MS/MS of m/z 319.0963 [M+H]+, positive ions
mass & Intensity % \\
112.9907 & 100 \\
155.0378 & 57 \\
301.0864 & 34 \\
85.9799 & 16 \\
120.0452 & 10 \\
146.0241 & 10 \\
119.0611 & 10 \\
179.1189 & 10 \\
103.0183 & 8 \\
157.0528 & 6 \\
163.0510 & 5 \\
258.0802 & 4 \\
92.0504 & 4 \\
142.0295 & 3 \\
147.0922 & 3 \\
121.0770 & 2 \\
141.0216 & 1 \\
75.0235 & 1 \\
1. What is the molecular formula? C15H15ClN4O2
2. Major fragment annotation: 301.0864 C15H14ClN4O+, 155.0378 C7H8ClN2+, 146.0241 C8H4NO2+, 120.0452 C7H6NO+, 112.9907 C4H2ClN2+
3. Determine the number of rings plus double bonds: 10
4. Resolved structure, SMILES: CC(C)c1ncc(Cl)c(C(=O)Nc2ccc(C(N)=O)cc2)n1
5. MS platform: Bruker timsTOF Pro 2
6. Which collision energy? 40 eV
7. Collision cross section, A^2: 179.1
